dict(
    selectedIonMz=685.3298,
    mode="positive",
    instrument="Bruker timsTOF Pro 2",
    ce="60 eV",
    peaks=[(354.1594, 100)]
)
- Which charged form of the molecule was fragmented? [2M+Na]+
- Molecular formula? C18H22FN3O2
